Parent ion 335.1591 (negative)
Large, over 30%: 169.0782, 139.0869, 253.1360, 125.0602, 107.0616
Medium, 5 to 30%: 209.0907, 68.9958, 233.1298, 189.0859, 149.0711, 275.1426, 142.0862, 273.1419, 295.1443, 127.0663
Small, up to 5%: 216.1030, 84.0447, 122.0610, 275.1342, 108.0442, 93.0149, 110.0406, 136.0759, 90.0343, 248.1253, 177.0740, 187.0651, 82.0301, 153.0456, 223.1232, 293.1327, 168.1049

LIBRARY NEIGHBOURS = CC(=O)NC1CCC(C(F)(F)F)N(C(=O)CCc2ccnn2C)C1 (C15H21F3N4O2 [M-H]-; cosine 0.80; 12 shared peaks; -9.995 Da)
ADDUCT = [M-H]-
NEUTRAL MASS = 336.1661
CANDIDATE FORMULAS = C15H23F3N2O3 (+0.9 ppm), C20H26ClFO (+2.2 ppm), C18H25FN2OS (-2.3 ppm), C14H29N2O3PS (+8.1 ppm); 41 CHNOPSFCl formulas within 10 ppm
FORMULA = C15H23F3N2O3
GROUPS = amide, piperidine, trifluoromethyl
SMILES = CC(=O)NC1CCC(C(F)(F)F)N(C(=O)CC2CCOCC2)C1
INSTRUMENT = Bruker timsTOF Pro 2
COLLISION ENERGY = 40 eV
CCS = 171.7
